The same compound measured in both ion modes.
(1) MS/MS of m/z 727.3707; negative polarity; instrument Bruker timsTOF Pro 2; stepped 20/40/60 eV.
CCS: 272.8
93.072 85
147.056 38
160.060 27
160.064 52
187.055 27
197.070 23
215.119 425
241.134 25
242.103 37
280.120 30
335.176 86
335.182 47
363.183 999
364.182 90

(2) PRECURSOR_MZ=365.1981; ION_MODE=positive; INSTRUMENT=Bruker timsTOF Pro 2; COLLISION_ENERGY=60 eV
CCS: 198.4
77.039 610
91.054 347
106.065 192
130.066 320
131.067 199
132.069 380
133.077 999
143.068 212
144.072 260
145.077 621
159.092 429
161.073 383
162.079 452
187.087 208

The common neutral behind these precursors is 364.1890 from 727.3707 as [2M-H]-; 364.1908 from 365.1981 as [M+H]+.
Question: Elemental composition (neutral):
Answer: C21H24N4O2
Question: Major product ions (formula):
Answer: from the [2M-H]- precursor, 363.183 C21H23N4O2-; 335.176 C21H23N2O2-; 215.119 C13H15N2O-; 147.056 C8H7N2O-; 93.072 C7H9-
Question: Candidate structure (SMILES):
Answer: C#CCCC1(CCC(=O)Nc2ccc3c(c2)CCC(=O)N3CC2CC2)N=N1
